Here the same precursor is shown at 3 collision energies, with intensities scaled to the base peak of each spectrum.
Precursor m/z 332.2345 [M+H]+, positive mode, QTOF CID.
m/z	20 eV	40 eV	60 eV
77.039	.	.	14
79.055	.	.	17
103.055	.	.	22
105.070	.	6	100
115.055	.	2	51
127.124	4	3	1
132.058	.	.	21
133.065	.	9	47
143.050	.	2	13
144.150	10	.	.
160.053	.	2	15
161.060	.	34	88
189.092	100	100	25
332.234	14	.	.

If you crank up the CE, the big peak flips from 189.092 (C12H13O2+) to 105.070 (C8H9+).
What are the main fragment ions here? 189.092 C12H13O2+, 161.060 C10H9O2+, 144.150 C7H18N3+, 143.050 C10H7O+, 133.065 C9H9O+, 115.055 C9H7+, 105.070 C8H9+, 103.055 C8H7+. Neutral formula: C19H29N3O2. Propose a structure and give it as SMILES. C(C)(NCC1CN(C)CCN1C)c1cc2cccc(OCC)c2o1. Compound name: [(1,4-dimethylpiperazin-2-yl)methyl][1-(7-ethoxy-1-benzofuran-2-yl)ethyl]amine.
